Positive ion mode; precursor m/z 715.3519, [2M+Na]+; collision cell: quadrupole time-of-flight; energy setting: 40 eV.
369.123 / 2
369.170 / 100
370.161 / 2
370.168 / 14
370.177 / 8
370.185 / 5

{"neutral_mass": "346.1805", "formula": "C18H23FN4O2", "fragments": "369.170 C18H23FN4NaO2+", "rdbe": "9"}
